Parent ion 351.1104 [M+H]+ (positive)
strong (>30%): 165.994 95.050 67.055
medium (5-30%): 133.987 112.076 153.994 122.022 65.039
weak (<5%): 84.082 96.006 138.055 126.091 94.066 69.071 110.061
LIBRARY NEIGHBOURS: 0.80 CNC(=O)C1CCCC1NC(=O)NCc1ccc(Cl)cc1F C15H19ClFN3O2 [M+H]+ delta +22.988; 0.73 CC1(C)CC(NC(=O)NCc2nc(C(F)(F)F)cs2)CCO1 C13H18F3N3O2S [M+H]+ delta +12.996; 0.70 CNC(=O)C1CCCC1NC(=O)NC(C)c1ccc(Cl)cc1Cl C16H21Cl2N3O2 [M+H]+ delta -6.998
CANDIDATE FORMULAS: C11H20F2O10 (+1.9 ppm), C13H17F3N4O2S (+2.0 ppm), C13H20FN2O6P (-3.4 ppm), C12H25ClFO6P (-8.6 ppm); 109 CHNOPSFCl formulas within 10 ppm
FORMULA: C13H17F3N4O2S
FRAGMENTS: 165.994 C5H3F3NS+, 95.050 C6H7O+, 67.055 C5H7+
GROUPS: amide; urea; thiazole; trifluoromethyl
NAME: N-methyl-2-[({[4-(trifluoromethyl)-1,3-thiazol-2-yl]methyl}carbamoyl)amino]cyclopentane-1-carboxamide
SMILES: CNC(=O)C1CCCC1NC(=O)NCc1nc(C(F)(F)F)cs1
INSTRUMENT: Bruker timsTOF Pro 2
COLLISION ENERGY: 60 eV
CCS: 169.8
